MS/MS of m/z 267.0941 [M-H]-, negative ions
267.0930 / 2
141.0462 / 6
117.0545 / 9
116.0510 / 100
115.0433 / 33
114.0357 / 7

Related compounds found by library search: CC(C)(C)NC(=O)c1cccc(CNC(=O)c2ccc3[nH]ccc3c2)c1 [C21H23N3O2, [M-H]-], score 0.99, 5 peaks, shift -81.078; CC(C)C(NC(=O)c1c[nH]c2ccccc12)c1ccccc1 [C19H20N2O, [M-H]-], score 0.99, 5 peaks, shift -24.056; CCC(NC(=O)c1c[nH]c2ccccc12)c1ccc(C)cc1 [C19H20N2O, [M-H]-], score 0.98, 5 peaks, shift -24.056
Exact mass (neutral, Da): 268.1012
Which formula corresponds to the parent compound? C16H13FN2O
Write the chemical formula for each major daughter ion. 141.0462 C9H5N2-, 116.0510 C8H6N-
SMILES: O=C(NCc1ccc(F)cc1)c1ccc2cc[nH]c2c1
Compound: N-[(4-fluorophenyl)methyl]-1H-indole-6-carboxamide
Instrument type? Bruker timsTOF Pro 2
Which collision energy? 40 eV
CCS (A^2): 167.3
